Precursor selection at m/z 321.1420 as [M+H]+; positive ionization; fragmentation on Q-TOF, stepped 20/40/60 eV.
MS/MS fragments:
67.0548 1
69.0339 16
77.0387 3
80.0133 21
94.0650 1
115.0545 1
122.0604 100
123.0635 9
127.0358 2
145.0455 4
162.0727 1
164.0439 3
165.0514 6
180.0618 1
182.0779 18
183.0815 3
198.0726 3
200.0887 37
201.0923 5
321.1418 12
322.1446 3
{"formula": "C17H18F2N2O2", "groups": "alcohol, tertiary amine, benzene ring, pyrrolidine, aryl fluoride", "smiles": "OC1CC(c2cc(F)ccc2F)N(Cc2cnoc2C2CC2)C1", "name": "1-[(5-cyclopropyl-1,2-oxazol-4-yl)methyl]-5-(2,5-difluorophenyl)pyrrolidin-3-ol"}
